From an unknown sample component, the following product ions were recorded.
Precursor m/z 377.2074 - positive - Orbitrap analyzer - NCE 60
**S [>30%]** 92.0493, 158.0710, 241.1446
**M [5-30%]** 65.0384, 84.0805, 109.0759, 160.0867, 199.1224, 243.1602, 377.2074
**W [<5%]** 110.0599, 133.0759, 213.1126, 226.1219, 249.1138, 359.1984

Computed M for [M+H]+: 377.2074 - 1.0073 = 376.2001
5 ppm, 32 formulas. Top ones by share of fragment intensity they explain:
C13H28N8O3S -1.0 ppm, 61%
C21H24N6O -2.8 ppm, 100%
C13H26ClFN10 -3.5 ppm, 59%
C13H25FN8O4 +4.9 ppm, 59%
C21H24N6O explains the most fragment signal, so it is taken as the formula (-2.8 ppm, 13 rings plus double bonds).
Subformula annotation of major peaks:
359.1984 C21H23N6+, loss of water (H2O)
243.1602 C14H19N4+, loss of C7H6N2O
241.1446 C14H17N4+, loss of C7H8N2O
160.0867 C9H10N3+, loss of C12H15N3O
158.0710 C9H8N3+, loss of C12H17N3O
109.0759 C6H9N2+, loss of C15H16N4O
92.0493 C6H6N+, loss of C15H19N5O
84.0805 C5H10N+, loss of C16H15N5O; tetrahydropyridinium (piperidine type)
65.0384 C5H5+, loss of C16H20N6O
Annotation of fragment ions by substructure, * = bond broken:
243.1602 *c1nc(N2CCCCC2)c2c(C)cc(C)nc2n1
241.1446 *c1nc(N2CCCCC2)c2c(C)cc(C)nc2n1
160.0867 *c1nc(*)c2c(C)cc(C)nc2n1
158.0710 *c1nc(*)c2c(C)cc(C)nc2n1
These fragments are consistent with 5,7-DIMETHYL-4-(PIPERIDIN-1-YL)-N-[(PYRIDIN-3-YL)METHYL]PYRIDO[2,3-D]PYRIMIDINE-2-CARBOXAMIDE, C21H24N6O (Cc1cc(C)c2c(N3CCCCC3)nc(C(=O)NCc3cccnc3)nc2n1).
